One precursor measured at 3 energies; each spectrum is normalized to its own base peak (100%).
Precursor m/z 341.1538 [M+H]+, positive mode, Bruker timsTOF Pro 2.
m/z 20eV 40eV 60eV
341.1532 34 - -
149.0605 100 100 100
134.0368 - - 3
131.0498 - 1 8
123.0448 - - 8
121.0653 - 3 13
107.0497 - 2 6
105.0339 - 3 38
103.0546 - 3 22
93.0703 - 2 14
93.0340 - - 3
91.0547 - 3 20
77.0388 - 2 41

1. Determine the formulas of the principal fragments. 149.0605 C9H9O2+, 121.0653 C8H9O+, 105.0339 C7H5O+, 103.0546 C8H7+, 93.0703 C7H9+, 91.0547 C7H7+, 77.0388 C6H5+
2. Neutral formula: C16H24N2O4S
3. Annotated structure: CC1CN(S(C)(=O)=O)CCC1NCc1cccc2c1OCCO2
